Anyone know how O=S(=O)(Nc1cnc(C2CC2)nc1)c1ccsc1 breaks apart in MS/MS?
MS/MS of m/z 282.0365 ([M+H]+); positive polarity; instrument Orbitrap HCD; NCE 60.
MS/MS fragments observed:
68.0367: 2, 68.0492: 16, 80.0492: 4, 82.0523: 7, 107.0602: 54 C6H7N2+, 108.0679: 45 C6H8N2+, 109.0632: 27 C5H7N3+, 118.0523: 3 C7H6N2+, 119.0602: 5 C7H7N2+, 134.0711: 100 C7H8N3+, 135.0789: 10 C7H9N3+
